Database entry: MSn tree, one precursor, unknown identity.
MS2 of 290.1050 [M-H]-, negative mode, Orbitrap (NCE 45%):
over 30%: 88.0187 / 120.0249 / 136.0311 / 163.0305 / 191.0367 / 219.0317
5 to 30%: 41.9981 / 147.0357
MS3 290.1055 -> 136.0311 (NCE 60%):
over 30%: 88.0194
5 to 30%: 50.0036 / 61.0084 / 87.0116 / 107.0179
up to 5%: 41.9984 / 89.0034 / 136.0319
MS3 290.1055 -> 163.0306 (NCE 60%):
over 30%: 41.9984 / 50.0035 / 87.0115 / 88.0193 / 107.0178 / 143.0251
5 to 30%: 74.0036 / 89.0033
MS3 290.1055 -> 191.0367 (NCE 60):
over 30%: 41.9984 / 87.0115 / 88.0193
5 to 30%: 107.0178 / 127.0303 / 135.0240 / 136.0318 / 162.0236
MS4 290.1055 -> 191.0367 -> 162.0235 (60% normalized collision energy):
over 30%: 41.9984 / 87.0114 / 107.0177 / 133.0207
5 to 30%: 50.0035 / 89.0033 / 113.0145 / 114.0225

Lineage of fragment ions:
C13H13FN5O2- -(C7H10N2O2)-> C6H3FN3-
formula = C13H14FN5O2
smiles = O=C(NCC(=O)N1CCCC1)c1cc(F)cc2n[nH]nc12
